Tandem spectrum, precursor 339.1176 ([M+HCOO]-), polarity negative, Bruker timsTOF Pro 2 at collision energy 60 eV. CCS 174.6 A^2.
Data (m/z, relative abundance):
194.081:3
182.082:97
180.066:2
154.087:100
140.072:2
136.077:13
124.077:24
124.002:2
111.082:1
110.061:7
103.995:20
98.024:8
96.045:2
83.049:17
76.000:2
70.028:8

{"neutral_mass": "294.1191", "precursor_ion": "C13H18F3N2O5-", "fragments": "182.082 C9H12NO3-, 154.087 C8H12NO2-, 124.077 C7H10NO-", "formula": "C12H17F3N2O3", "rdbe": "4", "groups": "amide, lactam, trifluoromethyl", "smiles": "O=C(NC1CCCOC1)C1CC(=O)N(CC(F)(F)F)C1"}
